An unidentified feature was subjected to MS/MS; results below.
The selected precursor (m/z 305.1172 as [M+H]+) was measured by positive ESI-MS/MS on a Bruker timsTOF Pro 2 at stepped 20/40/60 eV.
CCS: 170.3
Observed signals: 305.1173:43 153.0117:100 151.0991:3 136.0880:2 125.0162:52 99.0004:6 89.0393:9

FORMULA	C15H17ClN4O
GROUPS	amide; benzene ring; piperidine; aryl chloride
SMILES	Cc1ccc(C(=O)N2CCCCC2c2nc[nH]n2)cc1Cl
